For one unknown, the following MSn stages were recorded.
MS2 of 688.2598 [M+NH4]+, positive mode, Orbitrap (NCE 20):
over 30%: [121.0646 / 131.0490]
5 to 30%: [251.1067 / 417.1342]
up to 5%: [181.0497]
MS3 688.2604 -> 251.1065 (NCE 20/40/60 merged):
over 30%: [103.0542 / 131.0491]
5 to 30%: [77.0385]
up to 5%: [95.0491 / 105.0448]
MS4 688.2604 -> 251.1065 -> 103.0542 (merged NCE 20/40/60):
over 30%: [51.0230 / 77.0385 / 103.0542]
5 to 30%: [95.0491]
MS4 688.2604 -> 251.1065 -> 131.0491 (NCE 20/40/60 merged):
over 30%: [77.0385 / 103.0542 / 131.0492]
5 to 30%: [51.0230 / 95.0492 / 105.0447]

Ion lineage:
C34H42NO14+ -(C17H27NO12)-> C17H15O2+ -(C9H8O2)-> C8H7+
C34H42NO14+ -(C17H27NO12)-> C17H15O2+ -(C8H8O)-> C9H7O+
1. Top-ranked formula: C34H38O14
2. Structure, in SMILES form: c1(O)ccc(CCOC(=O)CC2C(C(=O)OC)=COC(OC3OC(CO)C(O)C(O)C3O)C2=CCOC(=O)C=Cc2ccccc2)cc1
